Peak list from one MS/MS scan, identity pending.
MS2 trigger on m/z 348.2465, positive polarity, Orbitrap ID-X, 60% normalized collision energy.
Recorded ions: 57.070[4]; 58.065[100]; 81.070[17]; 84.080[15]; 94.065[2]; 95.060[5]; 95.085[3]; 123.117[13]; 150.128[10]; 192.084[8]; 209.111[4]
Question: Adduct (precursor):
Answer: [M+H]+
Question: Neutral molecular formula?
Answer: C20H33N3S
Question: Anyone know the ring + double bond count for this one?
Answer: 6
Question: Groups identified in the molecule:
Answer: secondary amine; aniline nitrogen; benzene ring; piperidine
Question: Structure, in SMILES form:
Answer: CCCCc1ccc(NC(=S)NC2CC(C)(C)NC(C)(C)C2)cc1
